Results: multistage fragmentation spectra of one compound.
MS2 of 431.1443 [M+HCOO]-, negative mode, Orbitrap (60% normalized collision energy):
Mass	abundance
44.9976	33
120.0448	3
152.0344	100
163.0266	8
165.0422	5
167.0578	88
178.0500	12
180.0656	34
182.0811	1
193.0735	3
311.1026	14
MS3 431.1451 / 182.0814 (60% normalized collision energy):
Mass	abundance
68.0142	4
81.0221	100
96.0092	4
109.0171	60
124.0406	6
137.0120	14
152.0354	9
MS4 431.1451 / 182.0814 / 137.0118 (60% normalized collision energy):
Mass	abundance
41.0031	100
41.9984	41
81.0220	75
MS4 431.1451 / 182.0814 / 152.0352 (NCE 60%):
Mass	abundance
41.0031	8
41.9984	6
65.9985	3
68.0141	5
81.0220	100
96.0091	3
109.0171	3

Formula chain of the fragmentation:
C21H23N2O8-, minus C12H11NO5 gives C9H12NO3-, minus C3H9 gives C6H3NO3-
C21H23N2O8-, minus C12H11NO5 gives C9H12NO3-, minus C2H6 gives C7H6NO3-
FORMULA	C20H22N2O6
SMILES	COc1cc(N2CC(CNC(=O)c3ccccc3)OC2=O)cc(OC)c1OC
